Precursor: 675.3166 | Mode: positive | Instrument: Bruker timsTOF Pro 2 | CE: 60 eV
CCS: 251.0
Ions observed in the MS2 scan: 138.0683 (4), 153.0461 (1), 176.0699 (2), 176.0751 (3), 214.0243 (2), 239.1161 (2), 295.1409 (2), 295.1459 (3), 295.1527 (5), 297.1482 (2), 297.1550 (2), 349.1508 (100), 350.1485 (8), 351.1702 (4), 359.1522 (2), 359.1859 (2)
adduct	[2M+Na]+
formula	C19H22N2O3
smiles	C(=O)(CC)Nc1cccc(C(=O)Nc2cccc(C(C)OC)c2)c1
name	N-[3-(1-methoxyethyl)phenyl]-3-propanamidobenzamide
